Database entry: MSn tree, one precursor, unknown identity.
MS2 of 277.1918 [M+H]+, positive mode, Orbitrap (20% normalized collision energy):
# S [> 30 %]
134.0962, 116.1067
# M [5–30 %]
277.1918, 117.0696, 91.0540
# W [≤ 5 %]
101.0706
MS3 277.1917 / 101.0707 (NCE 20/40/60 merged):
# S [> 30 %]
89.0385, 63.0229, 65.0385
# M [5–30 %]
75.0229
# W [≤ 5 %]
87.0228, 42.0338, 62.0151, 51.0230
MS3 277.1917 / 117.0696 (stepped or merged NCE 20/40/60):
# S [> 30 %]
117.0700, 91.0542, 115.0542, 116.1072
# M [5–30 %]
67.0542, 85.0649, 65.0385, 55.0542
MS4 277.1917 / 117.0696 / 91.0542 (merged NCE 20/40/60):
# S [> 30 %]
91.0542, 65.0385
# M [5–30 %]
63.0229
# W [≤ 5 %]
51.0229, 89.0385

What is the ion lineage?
C16H25N2O2+, minus C12H16O gives C4H9N2O+
C16H25N2O2+, minus C7H16N2O2 gives C9H9+, minus C2H2 gives C7H7+
- State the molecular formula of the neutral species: C16H24N2O2
- Structure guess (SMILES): C1COCCC1N(C)C(=O)C(N)CCc1ccccc1
